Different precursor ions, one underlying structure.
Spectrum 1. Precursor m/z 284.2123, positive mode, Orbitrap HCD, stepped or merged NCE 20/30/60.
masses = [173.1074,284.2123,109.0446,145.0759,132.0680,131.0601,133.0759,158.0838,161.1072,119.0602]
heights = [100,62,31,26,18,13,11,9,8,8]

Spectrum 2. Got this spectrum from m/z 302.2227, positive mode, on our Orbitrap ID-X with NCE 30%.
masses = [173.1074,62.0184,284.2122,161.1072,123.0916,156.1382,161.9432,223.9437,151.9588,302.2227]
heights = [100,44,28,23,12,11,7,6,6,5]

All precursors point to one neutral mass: 301.2156 from 284.2123 as [M+H-H2O]+, 301.2154 from 302.2227 as [M+H]+.
1. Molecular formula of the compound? C18H27N3O
2. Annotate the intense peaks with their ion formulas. from the [M+H-H2O]+ precursor, 173.1074 C11H13N2+; 145.0759 C9H9N2+; 133.0759 C8H9N2+; 132.0680 C8H8N2+; 131.0601 C8H7N2+
3. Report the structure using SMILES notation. CCCn1c(CNCC2(O)CCCCC2)nc2ccccc21
